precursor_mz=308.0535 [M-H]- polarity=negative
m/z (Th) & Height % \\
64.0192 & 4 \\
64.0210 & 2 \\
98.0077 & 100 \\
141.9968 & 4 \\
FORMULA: C13H15N3O2S2
GROUPS: sulfonamide, pyridine, thiazole
SMILES: Cc1cnc(C(NS(=O)(=O)c2cccnc2)C2CC2)s1
NAME: N-[cyclopropyl(5-methyl-1,3-thiazol-2-yl)methyl]pyridine-3-sulfonamide
INSTRUMENT: Bruker timsTOF Pro 2
COLLISION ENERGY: 40 eV
CCS: 166.7
